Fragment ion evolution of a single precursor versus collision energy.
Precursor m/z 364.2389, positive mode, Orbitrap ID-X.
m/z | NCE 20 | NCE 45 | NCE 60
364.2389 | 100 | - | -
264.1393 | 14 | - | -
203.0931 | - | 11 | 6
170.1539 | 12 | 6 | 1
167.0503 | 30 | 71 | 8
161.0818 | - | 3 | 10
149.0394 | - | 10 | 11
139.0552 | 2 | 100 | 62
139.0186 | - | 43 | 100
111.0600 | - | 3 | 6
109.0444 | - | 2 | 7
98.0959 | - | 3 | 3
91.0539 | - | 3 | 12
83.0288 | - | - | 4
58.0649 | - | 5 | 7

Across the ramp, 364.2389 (C20H31FN3O2+) is the base peak at the low end and 139.0186 (C7H4FO2+) at the high end.
Fragmented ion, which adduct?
[M+H]+
Which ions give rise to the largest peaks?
264.1393 C15H19FNO2+, 203.0931 C12H13NO2+, 167.0503 C9H8FO2+, 149.0394 C9H6FO+, 139.0552 C8H8FO+, 139.0186 C7H4FO2+, 91.0539 C7H7+
Neutral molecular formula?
C20H30FN3O2
Top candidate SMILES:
CCOc1c(F)cccc1C(=O)N1CCC(CN2CCN(C)CC2)CC1
